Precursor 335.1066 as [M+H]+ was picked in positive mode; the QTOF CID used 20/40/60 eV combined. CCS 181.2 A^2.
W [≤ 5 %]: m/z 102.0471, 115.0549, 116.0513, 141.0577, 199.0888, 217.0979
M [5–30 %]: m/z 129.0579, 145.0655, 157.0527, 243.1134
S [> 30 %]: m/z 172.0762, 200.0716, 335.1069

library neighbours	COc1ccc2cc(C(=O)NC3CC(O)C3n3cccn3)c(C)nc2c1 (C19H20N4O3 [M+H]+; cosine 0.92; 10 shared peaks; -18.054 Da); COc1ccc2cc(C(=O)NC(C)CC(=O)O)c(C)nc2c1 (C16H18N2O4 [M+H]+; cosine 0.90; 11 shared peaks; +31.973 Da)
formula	C16H18N2O4S
smiles	c1c(OC)ccc2cc(C(=O)NC3CCS(=O)(=O)C3)c(C)nc12
